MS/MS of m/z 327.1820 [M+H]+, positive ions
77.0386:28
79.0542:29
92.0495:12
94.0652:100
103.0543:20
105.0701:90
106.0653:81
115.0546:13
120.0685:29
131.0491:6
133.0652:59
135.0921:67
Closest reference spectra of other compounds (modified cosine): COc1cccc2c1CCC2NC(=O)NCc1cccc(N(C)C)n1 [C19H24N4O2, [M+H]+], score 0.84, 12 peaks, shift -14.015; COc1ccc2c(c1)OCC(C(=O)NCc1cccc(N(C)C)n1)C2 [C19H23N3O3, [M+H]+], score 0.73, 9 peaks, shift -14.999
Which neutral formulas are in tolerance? C18H22N4O2 (+1.4 ppm), C10H26N6O4S (+3.4 ppm), C11H27N4O5P (+8.6 ppm); 34 CHNOPSFCl formulas within 10 ppm
Based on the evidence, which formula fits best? C18H22N4O2
Major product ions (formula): 135.0921 C8H11N2+, 133.0652 C9H9O+, 120.0685 C7H8N2+, 106.0653 C7H8N+, 105.0701 C8H9+, 94.0652 C6H8N+, 79.0542 C6H7+, 77.0386 C6H5+
Structure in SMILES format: CN(C)c1cccc(CNC(=O)NC2CCc3c(O)cccc32)n1
What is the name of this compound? 1-{[6-(dimethylamino)pyridin-2-yl]methyl}-3-(4-hydroxy-2,3-dihydro-1H-inden-1-yl)urea
Which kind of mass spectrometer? Bruker timsTOF Pro 2
Energy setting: 60 eV
CCS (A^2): 180.6
